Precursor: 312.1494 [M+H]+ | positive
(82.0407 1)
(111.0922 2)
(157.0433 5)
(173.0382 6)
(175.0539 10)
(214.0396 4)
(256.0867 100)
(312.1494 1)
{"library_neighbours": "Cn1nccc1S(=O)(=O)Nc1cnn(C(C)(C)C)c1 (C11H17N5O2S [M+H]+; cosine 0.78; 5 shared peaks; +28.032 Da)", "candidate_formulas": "C13H21N5O2S (+1.7 ppm), C13H18FN5O3 (+8.9 ppm), C10H23Cl2N7 (+9.4 ppm); 30 CHNOPSFCl formulas within 10 ppm", "formula": "C13H21N5O2S", "smiles": "CC(C)n1cc(S(=O)(=O)Nc2cnn(C(C)(C)C)c2)cn1", "instrument": "Bruker timsTOF Pro 2", "collision_energy": "20 eV", "ccs": "181.2"}
